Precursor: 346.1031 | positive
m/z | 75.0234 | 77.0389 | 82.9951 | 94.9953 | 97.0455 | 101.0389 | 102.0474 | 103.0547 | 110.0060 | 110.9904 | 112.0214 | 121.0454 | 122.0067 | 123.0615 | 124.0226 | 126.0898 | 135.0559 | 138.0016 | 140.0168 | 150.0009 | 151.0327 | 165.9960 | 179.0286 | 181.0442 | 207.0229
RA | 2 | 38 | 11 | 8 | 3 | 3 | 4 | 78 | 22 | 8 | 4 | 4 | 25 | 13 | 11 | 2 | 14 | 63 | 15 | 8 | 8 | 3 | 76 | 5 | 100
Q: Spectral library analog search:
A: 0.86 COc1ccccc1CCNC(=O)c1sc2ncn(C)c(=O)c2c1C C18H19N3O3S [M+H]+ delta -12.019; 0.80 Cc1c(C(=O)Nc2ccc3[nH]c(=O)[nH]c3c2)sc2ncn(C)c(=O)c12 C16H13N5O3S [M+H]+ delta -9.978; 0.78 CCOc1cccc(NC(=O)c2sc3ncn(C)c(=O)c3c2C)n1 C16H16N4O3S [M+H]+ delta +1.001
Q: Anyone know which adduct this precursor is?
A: [M+H]+
Q: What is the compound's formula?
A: C17H16FN3O2S
Q: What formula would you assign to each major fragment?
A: 151.0327 C7H7N2S+; 150.0009 C7H4NOS+; 123.0615 C8H8F+; 103.0547 C8H7+; 77.0389 C6H5+
Q: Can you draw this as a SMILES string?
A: Cc1c(C(=O)NCCc2cccc(F)c2)sc2ncn(C)c(=O)c12
Q: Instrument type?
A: Bruker timsTOF Pro 2
Q: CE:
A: 60 eV
Q: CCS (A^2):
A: 178.8
